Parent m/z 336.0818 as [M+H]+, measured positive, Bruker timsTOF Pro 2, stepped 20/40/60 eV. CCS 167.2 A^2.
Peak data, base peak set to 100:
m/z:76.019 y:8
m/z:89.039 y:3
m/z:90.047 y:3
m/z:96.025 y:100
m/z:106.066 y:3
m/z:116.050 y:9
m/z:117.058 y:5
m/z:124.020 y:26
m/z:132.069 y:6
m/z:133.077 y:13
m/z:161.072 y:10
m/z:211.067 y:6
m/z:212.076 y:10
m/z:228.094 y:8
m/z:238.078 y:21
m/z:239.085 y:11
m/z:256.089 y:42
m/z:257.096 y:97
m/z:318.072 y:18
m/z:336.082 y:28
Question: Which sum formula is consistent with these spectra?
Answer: C15H14FN3O3S
Question: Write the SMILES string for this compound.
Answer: c1ccc2c(c1NC(=O)c1ccc(F)cn1)CCN2S(C)(=O)=O
